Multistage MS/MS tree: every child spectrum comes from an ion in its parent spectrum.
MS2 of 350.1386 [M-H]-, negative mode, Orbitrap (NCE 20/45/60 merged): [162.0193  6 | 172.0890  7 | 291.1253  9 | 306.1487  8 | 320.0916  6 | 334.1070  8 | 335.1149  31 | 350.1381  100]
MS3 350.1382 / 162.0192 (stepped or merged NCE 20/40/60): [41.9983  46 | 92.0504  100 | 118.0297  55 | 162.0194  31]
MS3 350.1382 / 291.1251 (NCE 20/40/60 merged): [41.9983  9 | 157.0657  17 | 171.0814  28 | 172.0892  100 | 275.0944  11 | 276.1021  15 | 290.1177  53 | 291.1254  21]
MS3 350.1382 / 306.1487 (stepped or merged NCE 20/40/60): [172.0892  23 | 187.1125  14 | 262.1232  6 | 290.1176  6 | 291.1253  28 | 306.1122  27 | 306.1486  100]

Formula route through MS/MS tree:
C21H20NO4-, minus C13H16O gives C8H4NO3-
C21H20NO4-, minus C2H3O2 gives C19H17NO2-
C21H20NO4-, minus CO2 gives C20H20NO2-
formula	C21H21NO4
class	Anilides
smiles	CC1(C)C(=O)C(C)(C)c2cc(C(=O)Nc3ccc(C(=O)O)cc3)ccc21
